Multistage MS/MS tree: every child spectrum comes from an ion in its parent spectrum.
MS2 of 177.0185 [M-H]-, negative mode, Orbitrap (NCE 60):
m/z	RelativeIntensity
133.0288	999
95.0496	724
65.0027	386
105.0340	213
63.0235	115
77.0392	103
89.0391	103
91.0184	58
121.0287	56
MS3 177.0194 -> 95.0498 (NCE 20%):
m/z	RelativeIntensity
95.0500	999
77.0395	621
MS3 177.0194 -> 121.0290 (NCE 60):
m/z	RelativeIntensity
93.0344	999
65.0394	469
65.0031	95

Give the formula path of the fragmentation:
C9H5O4- -(C2O2)-> C7H5O2-
- What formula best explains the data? C9H6O4
- What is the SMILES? O=C(O)c1coc2cccc(O)c12
